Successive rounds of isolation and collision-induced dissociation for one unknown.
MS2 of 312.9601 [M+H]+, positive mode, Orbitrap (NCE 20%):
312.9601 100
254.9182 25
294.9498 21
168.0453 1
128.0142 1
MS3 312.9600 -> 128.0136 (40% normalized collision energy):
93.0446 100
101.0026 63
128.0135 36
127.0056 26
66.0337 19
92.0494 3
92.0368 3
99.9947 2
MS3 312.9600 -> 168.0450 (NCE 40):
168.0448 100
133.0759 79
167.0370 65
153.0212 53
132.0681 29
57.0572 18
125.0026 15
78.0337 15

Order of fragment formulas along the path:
C8H11ClIN2O+ -(H2IO)-> C8H9ClN2+
{"formula": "C8H10ClIN2O", "smiles": "CC(CO)Nc1cc(I)c(Cl)cn1"}
